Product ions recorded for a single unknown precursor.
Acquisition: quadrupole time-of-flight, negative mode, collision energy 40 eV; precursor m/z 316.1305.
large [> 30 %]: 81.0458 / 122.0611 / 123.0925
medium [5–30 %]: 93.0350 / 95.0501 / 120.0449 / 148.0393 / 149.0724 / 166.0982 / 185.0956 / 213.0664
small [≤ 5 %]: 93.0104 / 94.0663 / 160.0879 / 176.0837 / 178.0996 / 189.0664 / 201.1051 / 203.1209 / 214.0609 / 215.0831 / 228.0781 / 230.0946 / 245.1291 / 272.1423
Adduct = [M-H]-
Fragments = 123.0925 C7H11N2-; 122.0611 C7H8NO-; 120.0449 C7H6NO-; 95.0501 C6H7O-; 81.0458 C4H5N2-
Formula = C16H19N3O4
Groups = carboxylic acid; amide; furan; pyrazole
Smiles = CCCn1ncc(C(=O)N2CCc3occc3C2C(=O)O)c1C
